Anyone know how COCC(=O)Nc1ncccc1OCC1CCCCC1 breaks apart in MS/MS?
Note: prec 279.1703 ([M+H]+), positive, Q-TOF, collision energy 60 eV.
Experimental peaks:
82.029 100
94.029 34 C5H4NO+
95.061 11 C5H7N2+
96.045 10 C5H6NO+
105.045 7 C6H5N2+
111.056 19 C5H7N2O+
123.056 87 C6H7N2O+
151.051 22 C7H7N2O2+
CCS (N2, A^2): 166.6
